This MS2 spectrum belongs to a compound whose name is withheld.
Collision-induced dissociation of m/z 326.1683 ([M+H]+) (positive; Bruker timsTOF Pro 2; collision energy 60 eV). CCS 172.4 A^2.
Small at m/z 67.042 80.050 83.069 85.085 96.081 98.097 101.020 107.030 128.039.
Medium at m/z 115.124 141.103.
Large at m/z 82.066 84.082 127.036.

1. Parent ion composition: C16H22F2N3O2+
2. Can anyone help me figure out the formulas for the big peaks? 127.036 C7H5F2+, 84.082 C5H10N+, 82.066 C5H8N+
3. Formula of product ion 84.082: C5H10N+
4. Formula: C16H21F2N3O2
5. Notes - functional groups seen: amide, urea, benzene ring, pyrrolidine, aryl fluoride
6. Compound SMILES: CC(=O)N1CCC(CN(C)C(=O)NCc2cc(F)ccc2F)C1
